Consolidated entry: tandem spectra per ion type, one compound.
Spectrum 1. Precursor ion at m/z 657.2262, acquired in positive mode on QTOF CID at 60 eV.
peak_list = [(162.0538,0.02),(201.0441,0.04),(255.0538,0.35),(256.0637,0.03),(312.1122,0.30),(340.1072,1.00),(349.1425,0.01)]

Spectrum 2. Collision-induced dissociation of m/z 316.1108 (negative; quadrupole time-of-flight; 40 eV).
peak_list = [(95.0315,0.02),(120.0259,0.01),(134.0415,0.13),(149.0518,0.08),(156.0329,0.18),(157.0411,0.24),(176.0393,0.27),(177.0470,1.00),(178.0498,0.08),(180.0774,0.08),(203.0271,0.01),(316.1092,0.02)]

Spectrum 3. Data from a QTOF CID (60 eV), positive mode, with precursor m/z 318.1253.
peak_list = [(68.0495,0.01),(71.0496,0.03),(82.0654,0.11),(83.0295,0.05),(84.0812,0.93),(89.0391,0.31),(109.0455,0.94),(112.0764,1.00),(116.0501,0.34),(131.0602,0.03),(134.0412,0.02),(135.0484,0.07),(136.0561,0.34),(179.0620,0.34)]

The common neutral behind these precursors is 317.1185 from 657.2262 as [2M+Na]+, 317.1181 from 316.1108 as [M-H]-, 317.1180 from 318.1253 as [M+H]+.
FORMULA: C16H16FN3O3
FRAGMENTS: from the [M+H]+ precursor, 179.0620 C9H8FN2O+; 136.0561 C8H7FN+; 112.0764 C6H10NO+; 109.0455 C7H6F+; 84.0812 C5H10N+
SMILES: CN1C(=O)CCCC1C(=O)Nc1nc(-c2ccccc2F)co1
NAME: N-[4-(2-fluorophenyl)-1,3-oxazol-2-yl]-1-methyl-6-oxopiperidine-2-carboxamide
